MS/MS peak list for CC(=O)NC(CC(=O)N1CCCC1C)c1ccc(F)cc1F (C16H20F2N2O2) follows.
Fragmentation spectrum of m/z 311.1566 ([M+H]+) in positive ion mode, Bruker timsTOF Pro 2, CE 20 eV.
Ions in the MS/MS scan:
m/z 311.157 | 52 / 269.146 | 10 / 252.120 | 38 / 226.068 | 59 / 184.058 | 69 / 167.031 | 30 / 142.047 | 15 / 112.076 | 100 / 86.096 | 90.
